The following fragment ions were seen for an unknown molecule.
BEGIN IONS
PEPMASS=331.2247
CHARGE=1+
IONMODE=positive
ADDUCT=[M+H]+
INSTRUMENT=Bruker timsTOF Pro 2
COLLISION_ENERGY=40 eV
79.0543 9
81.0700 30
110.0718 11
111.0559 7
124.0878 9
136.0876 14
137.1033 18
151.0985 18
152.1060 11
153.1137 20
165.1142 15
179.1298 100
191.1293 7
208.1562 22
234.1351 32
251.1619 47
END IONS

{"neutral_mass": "330.2168", "precursor_ion": "C17H27N6O+", "formula": "C17H26N6O", "smiles": "CCc1nnc2n1CCN(C1CN(C(=O)NC3C=CCCC3)C1)C2"}
